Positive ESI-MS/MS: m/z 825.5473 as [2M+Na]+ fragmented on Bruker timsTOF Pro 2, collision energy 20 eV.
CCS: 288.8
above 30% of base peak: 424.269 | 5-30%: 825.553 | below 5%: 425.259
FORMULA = C22H35N5O2
FRAGMENTS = 424.269 C22H35N5NaO2+
